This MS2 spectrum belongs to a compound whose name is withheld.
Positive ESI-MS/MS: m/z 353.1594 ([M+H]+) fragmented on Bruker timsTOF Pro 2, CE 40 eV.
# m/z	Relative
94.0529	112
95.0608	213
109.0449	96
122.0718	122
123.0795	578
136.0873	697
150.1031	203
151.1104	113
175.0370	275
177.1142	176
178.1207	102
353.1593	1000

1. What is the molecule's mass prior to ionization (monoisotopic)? 352.1511
2. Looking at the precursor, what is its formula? C17H20F3N4O+
3. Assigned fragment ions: 175.0370 C8H6F3O+, 136.0873 C7H10N3+, 95.0608 C5H7N2+
4. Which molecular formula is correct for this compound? C17H19F3N4O
5. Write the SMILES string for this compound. Cc1nccc(N2CCN(Cc3ccccc3OC(F)(F)F)CC2)n1
6. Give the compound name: 2-methyl-4-(4-{[2-(trifluoromethoxy)phenyl]methyl}piperazin-1-yl)pyrimidine
